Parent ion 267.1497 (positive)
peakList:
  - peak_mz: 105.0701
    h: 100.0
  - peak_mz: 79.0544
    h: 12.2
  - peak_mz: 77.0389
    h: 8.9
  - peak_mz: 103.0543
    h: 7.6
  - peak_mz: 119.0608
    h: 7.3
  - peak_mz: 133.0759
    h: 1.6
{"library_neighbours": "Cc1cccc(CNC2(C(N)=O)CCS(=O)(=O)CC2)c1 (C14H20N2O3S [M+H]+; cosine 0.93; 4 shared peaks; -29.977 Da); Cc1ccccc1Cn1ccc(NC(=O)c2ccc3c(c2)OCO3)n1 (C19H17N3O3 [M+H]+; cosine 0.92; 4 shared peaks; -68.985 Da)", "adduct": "[M+H]+", "candidate_formulas": "C17H18N2O (+1.9 ppm), C7H16F2N8O (+3.4 ppm), C15H23O2P (-4.3 ppm), C16H23ClO (-5.0 ppm); 13 CHNOPSFCl formulas within 10 ppm", "formula": "C17H18N2O", "diagnostic_ions": "77.0389 = phenyl", "rdbe": "10", "smiles": "Cc1cccc(CN2CCC(=O)Nc3ccccc32)c1", "name": "5-[(3-methylphenyl)methyl]-2,3,4,5-tetrahydro-1H-1,5-benzodiazepin-2-one", "instrument": "Bruker timsTOF Pro 2", "collision_energy": "40 eV", "ccs": "162.0"}
